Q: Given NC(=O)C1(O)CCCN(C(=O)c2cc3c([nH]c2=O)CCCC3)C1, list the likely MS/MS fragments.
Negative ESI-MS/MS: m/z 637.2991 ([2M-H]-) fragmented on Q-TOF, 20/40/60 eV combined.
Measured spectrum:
318.1448: 100 (C16H20N3O4-), 300.1354: 5 (C16H18N3O3-), 192.0664: 12, 191.0847: 17, 173.0726: 7 (C10H9N2O-)
CCS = 240.5
